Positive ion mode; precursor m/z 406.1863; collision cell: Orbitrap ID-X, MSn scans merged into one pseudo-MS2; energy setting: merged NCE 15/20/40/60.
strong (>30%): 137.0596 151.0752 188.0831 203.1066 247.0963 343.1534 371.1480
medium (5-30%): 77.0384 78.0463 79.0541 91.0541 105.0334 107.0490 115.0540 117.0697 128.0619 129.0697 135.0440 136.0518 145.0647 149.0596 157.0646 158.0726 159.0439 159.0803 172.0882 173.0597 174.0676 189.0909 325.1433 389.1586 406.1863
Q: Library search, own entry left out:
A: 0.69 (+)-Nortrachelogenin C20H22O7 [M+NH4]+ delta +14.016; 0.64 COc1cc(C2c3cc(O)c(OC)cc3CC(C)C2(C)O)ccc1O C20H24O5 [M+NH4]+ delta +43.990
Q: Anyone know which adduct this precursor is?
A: [M+NH4]+
Q: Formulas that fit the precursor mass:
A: C21H24O7 (+0.7 ppm), C15H17FN10O2 (+1.2 ppm), C18H16N10O (+4.2 ppm); 59 CHNOPSFCl formulas within 5 ppm
Q: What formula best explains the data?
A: C21H24O7
Q: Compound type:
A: Lignans, neolignans and related compounds / Furanoid lignans
Q: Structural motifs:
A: lactone, phenol, alcohol, methoxy, benzene ring
Q: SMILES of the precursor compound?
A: COc1cc(CC2(O)C(=O)OCC2Cc2ccc(OC)c(OC)c2)ccc1O
Q: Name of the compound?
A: Trachelogenin
